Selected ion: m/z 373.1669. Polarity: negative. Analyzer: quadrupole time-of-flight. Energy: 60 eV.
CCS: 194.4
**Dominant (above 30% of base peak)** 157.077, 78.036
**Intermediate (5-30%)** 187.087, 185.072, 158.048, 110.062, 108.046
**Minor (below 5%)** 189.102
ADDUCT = [M-H]-
NEUTRAL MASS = 374.1743
PRECURSOR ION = C22H21N4O2-
FRAGMENTS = 157.077 C10H9N2-, 110.062 C6H8NO-, 78.036 C5H4N-
FORMULA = C22H22N4O2
RDBE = 14
GROUPS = amide, benzene ring, pyridine, piperidine
SMILES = Cc1ccc(NC(=O)C2CCCCN2C(=O)c2cccnc2)c2cccnc12
